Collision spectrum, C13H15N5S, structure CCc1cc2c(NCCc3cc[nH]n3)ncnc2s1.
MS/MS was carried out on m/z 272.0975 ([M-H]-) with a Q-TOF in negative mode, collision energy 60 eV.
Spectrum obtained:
81.045 (915) = C4H5N2-
92.024 (118)
162.014 (1000) = C7H4N3S-
163.022 (376) = C7H5N3S-
171.013 (27)
